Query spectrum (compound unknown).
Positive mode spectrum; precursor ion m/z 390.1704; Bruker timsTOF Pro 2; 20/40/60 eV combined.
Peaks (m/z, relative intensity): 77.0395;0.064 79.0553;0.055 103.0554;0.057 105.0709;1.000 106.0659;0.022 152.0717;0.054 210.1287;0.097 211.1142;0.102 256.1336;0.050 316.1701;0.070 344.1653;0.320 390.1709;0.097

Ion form [M+H]+; neutral M computed as 390.1704 - 1.0073 = 389.1631.
Of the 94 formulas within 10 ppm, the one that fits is C24H23NO4 (+1.1 ppm, RDBE 14).
Product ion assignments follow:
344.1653 C23H22NO2+, loss of formic acid (or H2O + CO) (CH2O2)
316.1701 C22H22NO+, loss of C2H2O3
211.1142 C15H15O+, loss of C9H9NO3
210.1287 C15H16N+, loss of C9H8O4
105.0709 C8H9+, loss of C16H15NO4
Interpreted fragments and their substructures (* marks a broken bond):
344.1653 *Cc1cccc(NC(=O)Cc2cccc(OCc3cccc(C)c3)c2)c1
211.1142 *Cc1cccc(OCc2cccc(C)c2)c1
105.0709 *Cc1cccc(C)c1
ID: Cc1cccc(COc2cccc(CC(=O)Nc3cccc(CC(=O)O)c3)c2)c1  FORMULA: C24H23NO4
